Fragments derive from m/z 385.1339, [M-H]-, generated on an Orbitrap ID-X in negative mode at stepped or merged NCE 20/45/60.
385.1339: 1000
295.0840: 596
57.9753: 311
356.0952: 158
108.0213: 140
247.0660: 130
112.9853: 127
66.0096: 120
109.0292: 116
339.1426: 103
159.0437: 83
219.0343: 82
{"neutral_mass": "386.1413", "candidate_formulas": "C19H22N4O3S (-0.2 ppm), C13H21F3N4O6 (-0.4 ppm), C16H29ClFO5P (-3.5 ppm), C16H28F2O4S2 (+3.8 ppm); 58 CHNOPSFCl formulas within 5 ppm", "formula": "C19H22N4O3S", "smiles": "n1c(SCC)nn2c1NC1=C(C(=O)CCC1)C2c1ccc(O)c(OCC)c1", "name": "9-(3-ethoxy-4-hydroxyphenyl)-2-(ethylsulfanyl)-5,6,7,9-tetrahydro[1,2,4]triazolo[5,1-b]quinazolin-8(4H)-one"}
